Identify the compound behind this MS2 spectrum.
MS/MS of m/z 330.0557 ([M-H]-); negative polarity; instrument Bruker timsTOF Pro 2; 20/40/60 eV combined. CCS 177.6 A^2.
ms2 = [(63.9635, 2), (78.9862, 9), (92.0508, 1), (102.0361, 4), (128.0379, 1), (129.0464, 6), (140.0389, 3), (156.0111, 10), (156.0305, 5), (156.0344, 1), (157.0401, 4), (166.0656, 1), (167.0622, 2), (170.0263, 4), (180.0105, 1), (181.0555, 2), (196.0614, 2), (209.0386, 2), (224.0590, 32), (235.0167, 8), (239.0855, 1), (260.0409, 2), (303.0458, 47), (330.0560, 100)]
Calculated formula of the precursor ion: C15H12N3O4S-
Neutral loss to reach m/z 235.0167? C5H5NO
Anyone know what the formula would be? C15H13N3O4S
Structure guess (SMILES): CS(=O)(=O)c1ccccc1-n1cc(NC(=O)c2ccoc2)cn1
